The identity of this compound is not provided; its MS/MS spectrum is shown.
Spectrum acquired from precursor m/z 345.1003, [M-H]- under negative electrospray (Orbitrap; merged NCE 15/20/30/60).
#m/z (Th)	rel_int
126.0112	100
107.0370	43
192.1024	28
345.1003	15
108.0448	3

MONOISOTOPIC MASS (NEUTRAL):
346.1084
What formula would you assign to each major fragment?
192.1024 C11H14NO2-, 126.0112 C6H5ClN-
Assign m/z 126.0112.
C6H5ClN-
Which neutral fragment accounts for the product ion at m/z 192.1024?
C7H4ClNO
Which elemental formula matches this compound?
C18H19ClN2O3
Assigned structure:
O=C(Nc1ccc(Cl)cc1)Nc1cccc(OCC2CCCO2)c1
